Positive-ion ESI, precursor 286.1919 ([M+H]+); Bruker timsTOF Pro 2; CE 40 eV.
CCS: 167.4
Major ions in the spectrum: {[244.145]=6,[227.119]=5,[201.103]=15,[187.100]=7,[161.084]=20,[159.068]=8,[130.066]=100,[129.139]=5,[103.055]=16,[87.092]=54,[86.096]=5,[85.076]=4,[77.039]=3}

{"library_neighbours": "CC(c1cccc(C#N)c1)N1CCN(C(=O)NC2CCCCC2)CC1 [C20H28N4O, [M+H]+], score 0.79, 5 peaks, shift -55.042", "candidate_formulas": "C9H25ClFN7 (+0.8 ppm), C17H23N3O (+1.8 ppm), C16H28ClNO (-4.6 ppm), C12H23F4N3 (+6.4 ppm); 10 CHNOPSFCl formulas within 10 ppm", "formula": "C17H23N3O", "precursor_ion": "C17H24N3O+", "smiles": "CC(C)N1CCN(C(=O)C(CC#N)c2ccccc2)CC1"}
